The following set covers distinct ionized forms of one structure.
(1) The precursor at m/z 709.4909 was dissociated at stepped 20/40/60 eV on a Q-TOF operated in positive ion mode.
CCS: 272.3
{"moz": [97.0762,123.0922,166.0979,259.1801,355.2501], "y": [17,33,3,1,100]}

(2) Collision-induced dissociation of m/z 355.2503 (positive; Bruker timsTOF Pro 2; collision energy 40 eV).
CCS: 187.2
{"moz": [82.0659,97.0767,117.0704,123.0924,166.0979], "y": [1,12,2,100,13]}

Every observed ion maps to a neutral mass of 354.2418 from 709.4909 as [2M+H]+; 354.2430 from 355.2503 as [M+H]+.
Q: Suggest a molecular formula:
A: C21H30N4O
Q: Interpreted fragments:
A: from the [2M+H]+ precursor, 355.2501 C21H31N4O+; 166.0979 C8H12N3O+; 123.0922 C7H11N2+; 97.0762 C5H9N2+
Q: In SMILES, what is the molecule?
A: Cc1nn(C)cc1C(C)NC(=O)NCC1CC(C(C)C)c2ccccc21
